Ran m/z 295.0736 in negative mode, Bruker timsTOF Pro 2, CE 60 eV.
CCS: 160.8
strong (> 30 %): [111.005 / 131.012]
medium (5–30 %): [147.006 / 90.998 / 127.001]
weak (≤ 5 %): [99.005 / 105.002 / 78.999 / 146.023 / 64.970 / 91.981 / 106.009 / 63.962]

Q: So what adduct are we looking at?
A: [M-H]-
Q: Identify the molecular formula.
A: C11H15F3N2O2S
Q: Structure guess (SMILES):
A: CCCC(N)CNS(=O)(=O)c1cc(F)c(F)c(F)c1
